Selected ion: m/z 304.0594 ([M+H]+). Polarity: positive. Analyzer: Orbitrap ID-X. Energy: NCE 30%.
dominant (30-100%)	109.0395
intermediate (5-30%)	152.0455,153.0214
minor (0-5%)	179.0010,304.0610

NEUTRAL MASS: 303.0523
FORMULA: C13H10ClN5O2
SMILES: Cn1nccc1C(=O)Nc1nnc(-c2ccccc2Cl)o1
